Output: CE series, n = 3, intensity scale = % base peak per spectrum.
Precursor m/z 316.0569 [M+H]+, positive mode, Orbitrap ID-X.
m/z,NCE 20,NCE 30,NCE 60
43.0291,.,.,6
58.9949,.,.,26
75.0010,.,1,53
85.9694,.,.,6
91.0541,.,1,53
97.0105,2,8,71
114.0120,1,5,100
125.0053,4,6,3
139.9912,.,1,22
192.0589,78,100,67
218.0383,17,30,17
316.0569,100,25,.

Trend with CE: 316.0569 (C15H14N3OS2+) dominant early, 114.0120 (C3H4N3S+) dominant late.
Candidate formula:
C15H13N3OS2
Enter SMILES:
C(c1ccccc1)c1nnc(NC(=O)Cc2cccs2)s1
